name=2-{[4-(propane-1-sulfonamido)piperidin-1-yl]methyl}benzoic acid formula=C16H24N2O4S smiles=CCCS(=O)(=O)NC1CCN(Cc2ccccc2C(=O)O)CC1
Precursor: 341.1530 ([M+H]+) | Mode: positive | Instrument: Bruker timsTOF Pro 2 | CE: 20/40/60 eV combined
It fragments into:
S, 30-100%: [135.0448 [C8H7O2+] / 341.1541 [C16H25N2O4S+]]
M, 5-30%: [77.0396 [C6H5+] / 79.0551 [C6H7+] / 146.0607 [C9H8NO+] / 218.1182 [C13H16NO2+] / 323.1430 [C16H23N2O3S+]]
W, 0-5%: [84.0817 [C5H10N+] / 91.0548 [C7H7+] / 107.0497 [C7H7O+] / 119.0496 [C8H7O+] / 133.0292 [C8H5O2+] / 200.1076 [C13H14NO+]]
